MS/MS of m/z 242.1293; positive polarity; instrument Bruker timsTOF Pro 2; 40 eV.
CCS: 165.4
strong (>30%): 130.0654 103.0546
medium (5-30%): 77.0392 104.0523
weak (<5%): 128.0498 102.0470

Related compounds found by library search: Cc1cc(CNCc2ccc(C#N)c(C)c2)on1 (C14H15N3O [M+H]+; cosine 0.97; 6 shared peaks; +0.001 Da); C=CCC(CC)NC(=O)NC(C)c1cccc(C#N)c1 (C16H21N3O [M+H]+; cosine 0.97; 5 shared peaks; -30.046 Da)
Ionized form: [M+H]+
What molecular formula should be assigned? C14H15N3O
What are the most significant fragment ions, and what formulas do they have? 130.0654 C9H8N+, 103.0546 C8H7+, 77.0392 C6H5+
Key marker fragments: 77.0392 = phenyl
Molecular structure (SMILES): Cc1cc(CNCc2ccc(C#N)c(C)c2)no1
What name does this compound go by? 2-methyl-4-({[(5-methyl-1,2-oxazol-3-yl)methyl]amino}methyl)benzonitrile
